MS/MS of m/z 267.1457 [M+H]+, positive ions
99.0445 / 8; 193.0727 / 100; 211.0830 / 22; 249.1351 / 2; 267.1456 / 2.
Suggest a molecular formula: C12H18N4O3
What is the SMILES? CC(C)(C)n1cnc(C(=O)NCC2(C(=O)O)CC2)n1
Instrument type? Bruker timsTOF Pro 2
Collision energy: 20 eV
CCS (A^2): 165.5
